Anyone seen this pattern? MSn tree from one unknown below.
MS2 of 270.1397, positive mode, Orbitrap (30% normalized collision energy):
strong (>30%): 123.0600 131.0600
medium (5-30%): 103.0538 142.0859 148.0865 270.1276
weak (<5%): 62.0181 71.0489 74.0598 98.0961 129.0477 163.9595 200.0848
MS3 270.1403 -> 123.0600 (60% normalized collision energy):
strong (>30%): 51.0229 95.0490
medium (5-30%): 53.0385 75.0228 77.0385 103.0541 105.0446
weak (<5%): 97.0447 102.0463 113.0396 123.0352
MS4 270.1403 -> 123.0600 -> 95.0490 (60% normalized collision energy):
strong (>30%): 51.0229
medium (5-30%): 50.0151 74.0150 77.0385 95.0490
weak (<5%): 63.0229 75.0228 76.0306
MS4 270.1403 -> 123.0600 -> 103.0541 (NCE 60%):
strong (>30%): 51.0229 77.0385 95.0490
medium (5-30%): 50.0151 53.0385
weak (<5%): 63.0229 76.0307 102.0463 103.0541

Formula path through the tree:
C16H17FN3+ -(C8H9N3)-> C8H8F+ -(FH)-> C8H7+
Adduct: [M+H]+
Formula: C16H16FN3
Smiles: [nH]1ncc2ccc(CNC(C)c3ccccc3F)cc12
